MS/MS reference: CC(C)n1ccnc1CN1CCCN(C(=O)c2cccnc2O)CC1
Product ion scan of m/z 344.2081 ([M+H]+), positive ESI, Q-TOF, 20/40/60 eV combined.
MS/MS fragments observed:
344.209 100 C18H26N5O2+
191.082 41 C10H11N2O2+
123.092 37 C7H11N2+
81.045 35 C4H5N2+
122.024 31 C6H4NO2+
234.124 24 C12H16N3O2+
113.108 9 C6H13N2+
165.066 9 C8H9N2O2+
179.082 7 C9H11N2O2+
94.029 4 C5H4NO+
223.192 3 C12H23N4+
70.065 2 C4H8N+
